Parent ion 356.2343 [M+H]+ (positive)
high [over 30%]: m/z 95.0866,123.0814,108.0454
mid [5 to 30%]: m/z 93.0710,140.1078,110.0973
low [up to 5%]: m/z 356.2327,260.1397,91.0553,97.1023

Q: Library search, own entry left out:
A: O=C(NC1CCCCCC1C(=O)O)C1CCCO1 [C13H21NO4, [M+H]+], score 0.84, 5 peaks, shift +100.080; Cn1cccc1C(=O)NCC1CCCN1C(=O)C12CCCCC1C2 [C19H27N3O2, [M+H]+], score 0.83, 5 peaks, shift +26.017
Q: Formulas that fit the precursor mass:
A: C16H32F3N3S (+0.3 ppm), C21H29N3O2 (+2.9 ppm), C18H33N3O2S (-6.5 ppm); 31 CHNOPSFCl formulas within 10 ppm
Q: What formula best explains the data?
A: C21H29N3O2
Q: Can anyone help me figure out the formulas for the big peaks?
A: 140.1078 C8H14NO+, 123.0814 C8H11O+, 108.0454 C6H6NO+, 95.0866 C7H11+, 93.0710 C7H9+
Q: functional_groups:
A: amide; pyrrolidine
Q: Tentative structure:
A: Cn1cccc1C(=O)NC12CCCC1N(C(=O)C13CCCCC1C3)CC2
Q: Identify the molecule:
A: N-(1-{bicyclo[4.1.0]heptane-1-carbonyl}-octahydrocyclopenta[b]pyrrol-3a-yl)-1-methyl-1H-pyrrole-2-carboxamide
Q: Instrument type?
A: Bruker timsTOF Pro 2
Q: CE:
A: 40 eV
Q: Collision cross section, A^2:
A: 187.8
